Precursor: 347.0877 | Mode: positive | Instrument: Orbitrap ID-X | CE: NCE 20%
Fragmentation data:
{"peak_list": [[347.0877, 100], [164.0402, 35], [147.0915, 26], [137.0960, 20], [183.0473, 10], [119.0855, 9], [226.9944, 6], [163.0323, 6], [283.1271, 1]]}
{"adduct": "[M+H]+", "formula": "C17H18N2O2S2", "name": "2,4,6-trimethyl-N-(4-methyl-1,3-benzothiazol-2-yl)benzenesulfonamide", "smiles": "Cc1cc(C)c(S(=O)(=O)Nc2nc3c(C)cccc3s2)c(C)c1"}
